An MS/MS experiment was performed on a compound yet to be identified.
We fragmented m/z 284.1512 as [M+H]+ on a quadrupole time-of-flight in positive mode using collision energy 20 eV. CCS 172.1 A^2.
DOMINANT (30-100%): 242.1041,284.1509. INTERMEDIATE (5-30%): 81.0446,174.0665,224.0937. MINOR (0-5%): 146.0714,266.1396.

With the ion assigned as [M+H]+, the free molecule has mass 284.1512 - 1.0073 = 283.1439.
Note: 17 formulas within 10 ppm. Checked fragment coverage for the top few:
C7H19ClFN9 +1.2 ppm, 84%
C15H17N5O +2.2 ppm, 98%
C11H22FNO6 +2.9 ppm, 85%
C15H25NS2 +3.8 ppm, 77%
Peak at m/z 81.0446: consistent with C4H5N2+ from C15H17N5O, impossible for C11H22FNO6.
Best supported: C15H17N5O, mass error +2.2 ppm, RDBE 10.
Assigned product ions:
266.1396 C15H16N5+, loss of water (H2O)
242.1041 C12H12N5O+, loss of propene (C3H6)
224.0937 C12H10N5+, loss of C3H8O
174.0665 C9H8N3O+, loss of C6H10N2
146.0714 C8H8N3+, loss of C7H10N2O
81.0446 C4H5N2+, loss of C11H13N3O
Structural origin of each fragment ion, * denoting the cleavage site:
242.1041 *n1cc2cc(NC(=O)Cn3cccn3)ccc2n1
174.0665 *CC(=O)Nc1ccc2nn(*)cc2c1
81.0446 *Cn1cccn1
Annotation: c1cc2nn(C(C)C)cc2cc1NC(=O)Cn1cccn1, C15H17N5O
